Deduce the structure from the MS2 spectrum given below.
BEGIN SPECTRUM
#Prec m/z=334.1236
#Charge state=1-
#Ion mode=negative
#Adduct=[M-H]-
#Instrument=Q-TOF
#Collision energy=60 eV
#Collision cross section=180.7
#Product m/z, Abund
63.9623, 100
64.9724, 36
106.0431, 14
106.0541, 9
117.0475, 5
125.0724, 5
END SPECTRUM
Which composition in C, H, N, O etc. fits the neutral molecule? C16H21N3O3S
Proposed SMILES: c12nccn1CCC(CNS(=O)(=O)Cc1cccc(OC)c1)C2
